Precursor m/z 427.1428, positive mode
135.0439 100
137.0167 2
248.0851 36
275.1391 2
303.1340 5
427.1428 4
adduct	[M+H]+
formula	C21H22N4O4S
fragments	248.0851 C12H14N3OS+, 135.0439 C8H7O2+
diagnostic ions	135.0439 = methylenedioxybenzyl or methoxybenzoyl
smiles	O=C(CN1CCC(c2nc(-c3cccs3)no2)CC1)NCc1ccc2c(c1)OCO2
instrument	Orbitrap ID-X
collision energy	30% (normalized)
